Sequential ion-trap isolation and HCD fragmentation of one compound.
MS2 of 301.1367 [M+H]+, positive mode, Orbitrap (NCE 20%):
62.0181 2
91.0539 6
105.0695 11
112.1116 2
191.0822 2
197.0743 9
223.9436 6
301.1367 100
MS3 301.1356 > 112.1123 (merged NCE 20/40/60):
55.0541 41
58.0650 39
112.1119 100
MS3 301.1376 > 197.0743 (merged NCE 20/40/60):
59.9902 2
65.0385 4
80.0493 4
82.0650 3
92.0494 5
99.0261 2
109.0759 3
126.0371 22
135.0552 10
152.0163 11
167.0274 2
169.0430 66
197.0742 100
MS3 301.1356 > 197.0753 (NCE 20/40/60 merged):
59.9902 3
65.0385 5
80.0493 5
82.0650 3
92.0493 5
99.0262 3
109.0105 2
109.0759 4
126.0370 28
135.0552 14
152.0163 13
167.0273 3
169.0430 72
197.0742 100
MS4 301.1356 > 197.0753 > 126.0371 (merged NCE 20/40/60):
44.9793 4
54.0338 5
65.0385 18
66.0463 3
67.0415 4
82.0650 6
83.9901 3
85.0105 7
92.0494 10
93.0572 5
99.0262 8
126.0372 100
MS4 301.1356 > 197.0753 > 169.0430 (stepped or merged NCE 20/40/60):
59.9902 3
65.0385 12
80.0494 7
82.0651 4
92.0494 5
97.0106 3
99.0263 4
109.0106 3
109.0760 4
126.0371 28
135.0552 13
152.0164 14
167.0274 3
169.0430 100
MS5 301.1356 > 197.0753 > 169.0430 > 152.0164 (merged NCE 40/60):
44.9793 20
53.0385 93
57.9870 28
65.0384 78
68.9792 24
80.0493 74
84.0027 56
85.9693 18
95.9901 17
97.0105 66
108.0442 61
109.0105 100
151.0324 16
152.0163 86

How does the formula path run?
C17H21N2OS+ -(C8H8)-> C9H13N2OS+ -(C2H4)-> C7H9N2OS+ -(H3N)-> C7H6NOS+
FORMULA: C17H20N2OS
SMILES: CCSc1nc(=O)n(CCc2ccccc2)c2c1CCC2
NAME: 4-(ethylsulfanyl)-1-(2-phenylethyl)-1,5,6,7-tetrahydro-2H-cyclopenta[d]pyrimidin-2-one
